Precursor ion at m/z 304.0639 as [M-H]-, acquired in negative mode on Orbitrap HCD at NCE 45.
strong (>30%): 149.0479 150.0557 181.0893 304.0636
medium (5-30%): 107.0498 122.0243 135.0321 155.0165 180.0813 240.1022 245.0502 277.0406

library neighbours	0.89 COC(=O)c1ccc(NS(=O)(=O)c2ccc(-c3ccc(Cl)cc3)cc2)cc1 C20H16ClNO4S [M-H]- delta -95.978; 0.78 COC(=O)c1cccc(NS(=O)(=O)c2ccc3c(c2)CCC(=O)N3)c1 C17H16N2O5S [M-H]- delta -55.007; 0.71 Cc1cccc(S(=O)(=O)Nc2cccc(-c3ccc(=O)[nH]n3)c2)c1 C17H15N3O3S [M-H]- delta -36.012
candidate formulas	C8H10ClF2N9 (-1.3 ppm), C8H18ClFN3O4P (+1.4 ppm), C7H14ClF2N5O4 (+3.1 ppm), C15H15NO4S (-3.3 ppm), C8H20NO7PS (+4.5 ppm); 27 CHNOPSFCl formulas within 5 ppm
formula	C15H15NO4S
smiles	COC(=O)c1cccc(NS(=O)(=O)c2ccc(C)cc2)c1
name	MSAB
